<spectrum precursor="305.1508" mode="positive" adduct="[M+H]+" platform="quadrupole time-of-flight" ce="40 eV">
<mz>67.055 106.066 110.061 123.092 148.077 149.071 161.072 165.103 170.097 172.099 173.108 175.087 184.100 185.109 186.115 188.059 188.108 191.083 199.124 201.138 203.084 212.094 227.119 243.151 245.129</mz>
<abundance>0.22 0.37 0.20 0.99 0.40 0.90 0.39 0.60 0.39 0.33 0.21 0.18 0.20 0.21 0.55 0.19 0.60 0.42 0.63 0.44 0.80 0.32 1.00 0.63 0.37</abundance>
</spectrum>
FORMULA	C16H20N2O4
SMILES	CC(=O)N(C)c1cccc(NC(=O)C2(C(=O)O)CCCC2)c1
